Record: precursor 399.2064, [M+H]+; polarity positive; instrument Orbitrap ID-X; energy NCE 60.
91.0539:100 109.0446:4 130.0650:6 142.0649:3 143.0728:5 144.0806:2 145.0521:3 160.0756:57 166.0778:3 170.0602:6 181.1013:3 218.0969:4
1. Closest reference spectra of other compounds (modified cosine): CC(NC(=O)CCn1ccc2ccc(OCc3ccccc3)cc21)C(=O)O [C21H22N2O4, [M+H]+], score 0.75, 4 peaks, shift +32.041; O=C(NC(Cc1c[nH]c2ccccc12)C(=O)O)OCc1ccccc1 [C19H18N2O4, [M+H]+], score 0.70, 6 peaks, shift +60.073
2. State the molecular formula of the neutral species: C26H26N2O2
3. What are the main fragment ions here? 218.0969 C16H12N+; 181.1013 C14H13+; 170.0602 C11H8NO+; 160.0756 C10H10NO+; 143.0728 C10H9N+; 130.0650 C9H8N+; 91.0539 C7H7+
4. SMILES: O(C)C(=O)C(Cc1c[nH]c2ccccc12)N(Cc1ccccc1)Cc1ccccc1
5. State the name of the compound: TRPM8 antagonist 2
